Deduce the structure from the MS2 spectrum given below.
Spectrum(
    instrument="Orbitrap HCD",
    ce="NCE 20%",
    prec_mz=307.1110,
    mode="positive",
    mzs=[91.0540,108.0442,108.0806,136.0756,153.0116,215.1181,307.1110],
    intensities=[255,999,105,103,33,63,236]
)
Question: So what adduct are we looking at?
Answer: [M+H]+
Question: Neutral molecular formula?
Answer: C15H18N2O3S
Question: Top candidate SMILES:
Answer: CCOc1ncccc1CNS(=O)(=O)Cc1ccccc1
Question: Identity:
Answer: N-[(2-ETHOXYPYRIDIN-3-YL)METHYL]-1-PHENYLMETHANESULFONAMIDE
